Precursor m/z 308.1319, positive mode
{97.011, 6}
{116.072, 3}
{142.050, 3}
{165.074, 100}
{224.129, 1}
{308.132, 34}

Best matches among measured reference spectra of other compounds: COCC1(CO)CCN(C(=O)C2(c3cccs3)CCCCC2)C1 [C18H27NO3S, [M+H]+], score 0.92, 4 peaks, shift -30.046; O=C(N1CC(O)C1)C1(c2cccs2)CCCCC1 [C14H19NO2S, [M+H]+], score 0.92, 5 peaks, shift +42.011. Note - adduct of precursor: [M+H]+. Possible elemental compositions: C9H21N7OS2 (-0.9 ppm), C16H21NO3S (+1.3 ppm), C9H15F6N5 (+4.7 ppm), C13H19F2NO5 (+4.9 ppm), C12H20F2N3O2P (-4.9 ppm); 32 CHNOPSFCl formulas within 10 ppm. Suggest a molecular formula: C16H21NO3S. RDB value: 7. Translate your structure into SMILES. O=C(O)C1CCN(C(=O)C2(c3cccs3)CCCCC2)C1. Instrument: Bruker timsTOF Pro 2. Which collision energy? 20 eV. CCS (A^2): 165.9.
